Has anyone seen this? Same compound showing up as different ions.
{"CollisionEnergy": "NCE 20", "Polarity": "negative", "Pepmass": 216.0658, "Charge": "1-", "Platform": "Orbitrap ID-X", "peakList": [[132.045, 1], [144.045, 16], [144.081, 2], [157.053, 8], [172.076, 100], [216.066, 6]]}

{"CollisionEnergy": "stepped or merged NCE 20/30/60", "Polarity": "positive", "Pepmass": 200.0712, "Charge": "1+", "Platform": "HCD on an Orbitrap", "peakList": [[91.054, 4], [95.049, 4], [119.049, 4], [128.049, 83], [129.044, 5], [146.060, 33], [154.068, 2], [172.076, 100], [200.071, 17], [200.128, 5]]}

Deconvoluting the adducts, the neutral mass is 217.0731 from 216.0658 as [M-H]-, 217.0745 from 200.0712 as [M+H-H2O]+.
Empirical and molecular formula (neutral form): C12H11NO3. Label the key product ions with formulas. from the [M+H-H2O]+ precursor, 172.076 C11H10NO+, 146.060 C9H8NO+, 128.049 C9H6N+. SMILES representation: CC(C(=O)O)n1ccc2ccccc2c1=O.
